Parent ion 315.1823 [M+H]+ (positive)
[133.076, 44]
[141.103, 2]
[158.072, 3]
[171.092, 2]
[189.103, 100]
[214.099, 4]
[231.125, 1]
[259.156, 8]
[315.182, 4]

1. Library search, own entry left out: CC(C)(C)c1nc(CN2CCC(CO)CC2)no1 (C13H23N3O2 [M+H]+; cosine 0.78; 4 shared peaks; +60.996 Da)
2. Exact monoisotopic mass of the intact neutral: 314.1743
3. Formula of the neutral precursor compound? C17H22N4O2
4. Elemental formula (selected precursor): C17H23N4O2+
5. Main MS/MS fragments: 259.156 C14H19N4O+, 214.099 C12H12N3O+, 189.103 C11H13N2O+, 133.076 C8H9N2+
6. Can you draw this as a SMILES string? CC1CN(Cc2noc(C(C)(C)C)n2)c2ccccc2NC1=O
7. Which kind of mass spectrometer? Bruker timsTOF Pro 2
8. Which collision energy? 20 eV
9. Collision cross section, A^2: 176.0
